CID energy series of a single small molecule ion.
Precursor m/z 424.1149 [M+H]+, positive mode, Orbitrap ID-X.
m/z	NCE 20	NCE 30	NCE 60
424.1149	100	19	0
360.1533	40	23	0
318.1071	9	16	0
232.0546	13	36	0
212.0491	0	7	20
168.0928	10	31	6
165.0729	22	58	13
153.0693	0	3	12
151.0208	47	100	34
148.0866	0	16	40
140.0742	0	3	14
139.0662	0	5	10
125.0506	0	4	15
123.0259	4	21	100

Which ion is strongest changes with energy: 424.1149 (C19H23FN3O3S2+) at the low end, 123.0259 (C7H7S+) at the high end.
FRAGMENTS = 360.1533 C19H23FN3OS+; 318.1071 C16H17FN3OS+; 232.0546 C8H11FN3O2S+; 212.0491 C8H10N3O2S+; 168.0928 C8H11FN3+; 165.0729 C10H13S+; 151.0208 C8H7OS+; 148.0866 C8H10N3+
FORMULA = C19H22FN3O3S2
SMILES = CC(C)Sc1ccc(CC(=O)Nc2cc3c(cc2F)N(C)S(=O)(=O)N3C)cc1
